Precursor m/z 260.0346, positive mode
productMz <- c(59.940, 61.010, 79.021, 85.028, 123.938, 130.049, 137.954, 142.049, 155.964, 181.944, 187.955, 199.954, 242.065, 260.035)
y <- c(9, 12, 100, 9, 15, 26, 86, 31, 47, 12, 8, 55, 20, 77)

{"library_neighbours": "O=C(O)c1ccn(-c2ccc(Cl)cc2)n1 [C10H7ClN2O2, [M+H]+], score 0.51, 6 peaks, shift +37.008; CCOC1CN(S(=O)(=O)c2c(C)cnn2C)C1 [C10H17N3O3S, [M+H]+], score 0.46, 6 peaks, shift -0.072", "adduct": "[M+Na]+", "neutral_mass": "237.0460", "candidate_formulas": "C8H9F2NO5 (+2.1 ppm), C11H11NO3S (-2.5 ppm), C5H10F3NO6 (-2.7 ppm), C9H5F2N5O (-3.5 ppm); 8 CHNOPSFCl formulas within 5 ppm", "formula": "C11H11NO3S", "rdbe": "7", "groups": "carboxylic acid; lactam; thioether; benzene ring", "smiles": "O=C(O)CCN1C(=O)CSc2ccccc21", "instrument": "Orbitrap ID-X", "collision_energy": "merged NCE 20/30/60"}
